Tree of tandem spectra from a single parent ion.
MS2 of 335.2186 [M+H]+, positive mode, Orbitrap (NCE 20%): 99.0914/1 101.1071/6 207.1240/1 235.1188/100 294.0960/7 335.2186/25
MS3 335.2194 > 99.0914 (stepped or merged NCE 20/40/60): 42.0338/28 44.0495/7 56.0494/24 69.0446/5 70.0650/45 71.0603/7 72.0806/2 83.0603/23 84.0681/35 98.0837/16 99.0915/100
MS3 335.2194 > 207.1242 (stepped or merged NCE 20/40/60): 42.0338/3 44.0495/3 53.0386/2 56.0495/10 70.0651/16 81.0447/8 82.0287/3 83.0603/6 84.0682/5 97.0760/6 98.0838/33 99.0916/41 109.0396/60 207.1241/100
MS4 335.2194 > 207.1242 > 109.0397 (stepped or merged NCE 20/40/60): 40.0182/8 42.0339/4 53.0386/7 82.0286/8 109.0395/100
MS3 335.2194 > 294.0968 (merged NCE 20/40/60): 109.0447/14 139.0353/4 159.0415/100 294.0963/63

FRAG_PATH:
C16H27N6O2+ -(C11H16N4O2)-> C5H11N2+
C16H27N6O2+ -(C6H12N2O)-> C10H15N4O+ -(C5H10N2)-> C5H5N2O+
C16H27N6O2+ -(CH15N)-> C15H12N5O2+
1. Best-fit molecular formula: C16H26N6O2
2. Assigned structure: CN1CCN(C(=O)Cc2[nH]ncc2C(=O)N2CCN(C)CC2)CC1
3. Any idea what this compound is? 1-(4-methylpiperazin-1-yl)-2-[4-(4-methylpiperazine-1-carbonyl)-1H-pyrazol-5-yl]ethan-1-one
